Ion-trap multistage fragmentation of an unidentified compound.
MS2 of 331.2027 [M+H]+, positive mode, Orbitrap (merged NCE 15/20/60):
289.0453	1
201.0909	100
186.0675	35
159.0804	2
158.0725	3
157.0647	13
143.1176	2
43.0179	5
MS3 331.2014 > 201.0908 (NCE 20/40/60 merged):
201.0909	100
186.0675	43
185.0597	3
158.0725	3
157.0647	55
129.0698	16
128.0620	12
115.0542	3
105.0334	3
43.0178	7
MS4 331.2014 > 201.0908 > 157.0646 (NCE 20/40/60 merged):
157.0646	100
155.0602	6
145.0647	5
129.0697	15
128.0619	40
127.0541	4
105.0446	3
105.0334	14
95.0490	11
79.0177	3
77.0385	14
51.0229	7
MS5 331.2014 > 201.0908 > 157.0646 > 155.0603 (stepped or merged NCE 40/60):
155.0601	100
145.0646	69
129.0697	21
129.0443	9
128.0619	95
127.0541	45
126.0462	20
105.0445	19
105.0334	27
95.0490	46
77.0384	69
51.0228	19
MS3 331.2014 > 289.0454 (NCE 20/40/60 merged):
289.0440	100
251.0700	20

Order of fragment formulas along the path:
C19H27N2O3+ -(C6H14N2O)-> C13H13O2+ -(C2H4O)-> C11H9O+
Top-ranked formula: C19H26N2O3
Inferred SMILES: CC(O)c1ccc(-c2ccc(CNCCN3CCOCC3)o2)cc1
Common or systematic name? 1-{4-[5-({[2-(morpholin-4-yl)ethyl]amino}methyl)furan-2-yl]phenyl}ethanol
